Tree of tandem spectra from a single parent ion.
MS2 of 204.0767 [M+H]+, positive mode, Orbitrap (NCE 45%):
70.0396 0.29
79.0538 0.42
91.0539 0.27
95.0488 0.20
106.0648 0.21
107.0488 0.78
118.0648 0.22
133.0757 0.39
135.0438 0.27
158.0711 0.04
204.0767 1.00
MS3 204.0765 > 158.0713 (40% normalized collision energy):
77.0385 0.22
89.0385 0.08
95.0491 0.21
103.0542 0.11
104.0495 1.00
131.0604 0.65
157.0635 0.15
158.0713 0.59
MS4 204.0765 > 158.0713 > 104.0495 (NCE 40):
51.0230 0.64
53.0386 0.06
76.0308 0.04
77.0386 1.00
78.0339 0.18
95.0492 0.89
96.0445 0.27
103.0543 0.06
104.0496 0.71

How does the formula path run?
C10H10N3O2+ -(CH2O2)-> C9H8N3+ -(C2H2N2)-> C7H6N+
Formula: C10H9N3O2
Smiles: Cc1cc(C(=O)O)ccc1-n1cncn1
